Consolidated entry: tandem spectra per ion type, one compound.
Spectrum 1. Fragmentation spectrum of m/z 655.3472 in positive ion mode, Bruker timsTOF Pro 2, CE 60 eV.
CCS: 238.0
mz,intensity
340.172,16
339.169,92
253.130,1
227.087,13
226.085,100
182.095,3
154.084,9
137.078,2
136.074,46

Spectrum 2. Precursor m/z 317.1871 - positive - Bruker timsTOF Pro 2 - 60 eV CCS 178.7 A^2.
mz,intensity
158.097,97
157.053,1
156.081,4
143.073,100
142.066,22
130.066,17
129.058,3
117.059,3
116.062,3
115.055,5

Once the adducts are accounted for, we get 316.1790 from 655.3472 as [2M+Na]+; 316.1798 from 317.1871 as [M+H]+.
1. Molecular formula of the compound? C18H24N2O3
2. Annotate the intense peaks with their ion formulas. from the [M+H]+ precursor, 158.097 C11H12N+; 143.073 C10H9N+; 142.066 C10H8N+; 130.066 C9H8N+; 115.055 C9H7+
3. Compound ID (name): 3-[N-ethyl-2-(7-ethyl-1H-indol-3-yl)acetamido]-2-methylpropanoic acid
4. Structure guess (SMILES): CCc1cccc2c(CC(=O)N(CC)CC(C)C(=O)O)c[nH]c12
